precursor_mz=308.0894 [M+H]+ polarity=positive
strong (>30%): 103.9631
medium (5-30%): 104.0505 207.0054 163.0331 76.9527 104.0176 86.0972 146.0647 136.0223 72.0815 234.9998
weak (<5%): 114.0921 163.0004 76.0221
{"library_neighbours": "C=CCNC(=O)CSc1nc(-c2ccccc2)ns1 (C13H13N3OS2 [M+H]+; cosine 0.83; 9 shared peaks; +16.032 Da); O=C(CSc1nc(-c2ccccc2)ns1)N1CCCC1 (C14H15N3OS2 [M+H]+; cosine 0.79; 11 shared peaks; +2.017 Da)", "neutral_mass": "307.0813", "candidate_formulas": "C14H17N3OS2 (+2.7 ppm), C8H11F2N7O4 (-6.3 ppm), C8H20Cl2FN5S (+6.8 ppm); 58 CHNOPSFCl formulas within 10 ppm", "formula": "C14H17N3OS2", "groups": "amide; thioether; benzene ring", "smiles": "CC(C)N(C)C(=O)CSc1nc(-c2ccccc2)ns1", "instrument": "Bruker timsTOF Pro 2", "collision_energy": "40 eV", "ccs": "169.8"}
